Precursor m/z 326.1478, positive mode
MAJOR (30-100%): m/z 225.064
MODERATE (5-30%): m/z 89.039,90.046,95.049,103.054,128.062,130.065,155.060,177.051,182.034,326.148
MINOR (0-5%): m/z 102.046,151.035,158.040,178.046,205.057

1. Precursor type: [M+H]+
2. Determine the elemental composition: C16H18F3N3O
3. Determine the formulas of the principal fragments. 225.064 C11H8F3N2+; 155.060 C10H7N2+; 103.054 C8H7+; 95.049 C6H7O+; 89.039 C7H5+
4. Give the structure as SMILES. FC(F)(F)c1ccn(-c2ccc(CNC3CCOCC3)cc2)n1
5. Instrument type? Orbitrap ID-X, MSn scans merged into one pseudo-MS2
6. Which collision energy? merged NCE 15/20/30/40/60
